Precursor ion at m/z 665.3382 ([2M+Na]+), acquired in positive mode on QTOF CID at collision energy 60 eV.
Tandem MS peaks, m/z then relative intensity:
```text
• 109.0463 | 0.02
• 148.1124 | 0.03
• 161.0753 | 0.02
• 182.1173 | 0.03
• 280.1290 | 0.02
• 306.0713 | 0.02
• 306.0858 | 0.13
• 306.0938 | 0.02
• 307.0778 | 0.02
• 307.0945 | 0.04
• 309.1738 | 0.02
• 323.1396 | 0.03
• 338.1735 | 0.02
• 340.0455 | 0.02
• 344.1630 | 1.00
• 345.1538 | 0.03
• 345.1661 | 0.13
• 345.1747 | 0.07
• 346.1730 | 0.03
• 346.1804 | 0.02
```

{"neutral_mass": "321.1740", "formula": "C18H24FNO3", "fragments": "344.1630 C18H24FNNaO3+, 148.1124 C10H14N+", "rdbe": "7", "smiles": "COCCC1(C(=O)NCC2CCOC2c2ccc(F)cc2)CC1"}
